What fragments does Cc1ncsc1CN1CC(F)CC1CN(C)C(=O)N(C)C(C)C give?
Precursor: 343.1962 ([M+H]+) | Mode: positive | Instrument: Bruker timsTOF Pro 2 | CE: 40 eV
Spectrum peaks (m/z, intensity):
112.022=999
159.094=157 "C7H12FN2O+"
85.011=64
102.072=48 "C5H9FN+"
100.076=44 "C5H10NO+"
213.086=25 "C10H14FN2S+"
139.087=22 "C7H11N2O+"
CCS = 176.8
